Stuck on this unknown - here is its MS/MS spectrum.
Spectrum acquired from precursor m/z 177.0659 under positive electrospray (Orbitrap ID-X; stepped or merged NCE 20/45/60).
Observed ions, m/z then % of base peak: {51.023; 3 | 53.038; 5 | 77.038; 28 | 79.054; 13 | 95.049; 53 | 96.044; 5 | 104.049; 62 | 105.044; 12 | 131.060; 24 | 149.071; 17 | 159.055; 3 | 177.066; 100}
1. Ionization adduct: [M+H]+
2. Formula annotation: C9H8N2O2
3. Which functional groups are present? carboxylic acid, pyridine, imidazole
4. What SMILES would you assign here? c1c(C(=O)O)nc2cc(C)ccn12
